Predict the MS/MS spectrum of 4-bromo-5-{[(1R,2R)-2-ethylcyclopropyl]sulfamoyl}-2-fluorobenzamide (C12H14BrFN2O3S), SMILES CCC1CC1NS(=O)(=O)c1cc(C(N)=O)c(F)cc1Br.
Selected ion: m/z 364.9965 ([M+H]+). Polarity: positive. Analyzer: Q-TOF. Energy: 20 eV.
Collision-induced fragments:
strong (>30%): 279.908 [C7H4BrFNO3S+] 308.933 296.935 [C7H7BrFN2O3S+] 215.947 [C7H4BrFNO+] 364.996 [C12H15BrFN2O3S+]
medium (5-30%): 263.912 [C7H4BrFNO2S+] 84.081 [C5H10N+] 262.881 [C7HBrFO3S+]
weak (<5%): 281.919 243.910
